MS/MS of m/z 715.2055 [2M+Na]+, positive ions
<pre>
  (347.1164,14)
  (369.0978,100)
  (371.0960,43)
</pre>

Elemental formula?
C18H19ClN2O3
MS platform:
Bruker timsTOF Pro 2
Collision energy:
40 eV
Collision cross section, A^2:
267.8
